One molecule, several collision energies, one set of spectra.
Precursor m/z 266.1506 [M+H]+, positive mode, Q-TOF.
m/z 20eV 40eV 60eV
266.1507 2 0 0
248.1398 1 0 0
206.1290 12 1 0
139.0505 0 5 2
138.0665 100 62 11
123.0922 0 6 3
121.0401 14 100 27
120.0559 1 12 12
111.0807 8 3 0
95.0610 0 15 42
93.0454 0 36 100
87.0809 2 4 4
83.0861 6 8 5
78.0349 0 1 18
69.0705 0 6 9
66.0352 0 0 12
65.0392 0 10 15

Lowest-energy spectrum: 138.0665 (C6H8N3O+) on top. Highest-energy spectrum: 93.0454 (C5H5N2+) on top.
Main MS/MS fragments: 206.1290 C11H16N3O+, 138.0665 C6H8N3O+, 121.0401 C6H5N2O+, 120.0559 C6H6N3+, 95.0610 C5H7N2+, 93.0454 C5H5N2+, 78.0349 C5H4N+, 66.0352 C4H4N+
Formula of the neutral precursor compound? C13H19N3O3
Canonical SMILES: CCC(CC)(CC(=O)O)NC(=O)c1ccc(C)nn1
